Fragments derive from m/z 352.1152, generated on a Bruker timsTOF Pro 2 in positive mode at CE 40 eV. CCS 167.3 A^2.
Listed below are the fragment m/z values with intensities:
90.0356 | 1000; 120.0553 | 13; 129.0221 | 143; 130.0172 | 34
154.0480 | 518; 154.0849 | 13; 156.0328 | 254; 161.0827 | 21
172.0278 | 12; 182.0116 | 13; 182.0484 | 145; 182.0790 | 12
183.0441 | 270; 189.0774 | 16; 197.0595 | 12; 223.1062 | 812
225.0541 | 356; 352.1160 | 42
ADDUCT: [M+H]+
NEUTRAL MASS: 351.1074
FRAGMENTS: 225.0541 C9H10ClN4O+, 182.0484 C8H9ClN3+, 156.0328 C6H7ClN3+, 154.0480 C5H7F3NO+
FORMULA: C13H17ClF3N5O
RDBE: 6
NAME: 4-(5-chloropyrimidin-4-yl)-N-methyl-N-(3,3,3-trifluoropropyl)piperazine-1-carboxamide
SMILES: CN(CCC(F)(F)F)C(=O)N1CCN(c2ncncc2Cl)CC1
